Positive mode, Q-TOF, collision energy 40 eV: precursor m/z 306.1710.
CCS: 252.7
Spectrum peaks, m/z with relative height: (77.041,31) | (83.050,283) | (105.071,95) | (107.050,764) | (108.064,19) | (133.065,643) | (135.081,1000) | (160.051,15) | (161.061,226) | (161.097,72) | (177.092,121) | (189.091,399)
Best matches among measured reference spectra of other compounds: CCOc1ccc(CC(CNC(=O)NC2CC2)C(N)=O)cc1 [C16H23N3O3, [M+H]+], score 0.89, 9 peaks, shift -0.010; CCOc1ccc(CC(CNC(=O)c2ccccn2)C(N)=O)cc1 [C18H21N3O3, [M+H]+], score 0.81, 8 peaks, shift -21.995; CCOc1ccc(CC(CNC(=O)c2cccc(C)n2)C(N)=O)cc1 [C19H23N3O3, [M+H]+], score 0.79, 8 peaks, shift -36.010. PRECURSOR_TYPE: [M+H]+. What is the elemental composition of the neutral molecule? C17H23NO4. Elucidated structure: CCOc1ccc(CC(CNC(=O)C2CC2C)C(=O)O)cc1.
